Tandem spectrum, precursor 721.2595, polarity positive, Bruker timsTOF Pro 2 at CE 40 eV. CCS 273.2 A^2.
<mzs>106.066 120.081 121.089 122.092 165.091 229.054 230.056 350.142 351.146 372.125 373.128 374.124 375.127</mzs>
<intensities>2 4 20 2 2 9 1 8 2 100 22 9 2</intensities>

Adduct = [2M+Na]+
Neutral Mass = 349.1348
Formula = C18H23NO4S
Fragments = 372.125 C18H23NNaO4S+; 229.054 C10H13O4S+; 121.089 C8H11N+; 120.081 C8H10N+
Smiles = CCOc1ccc(S(=O)(=O)N(CC)c2ccccc2)cc1OCC
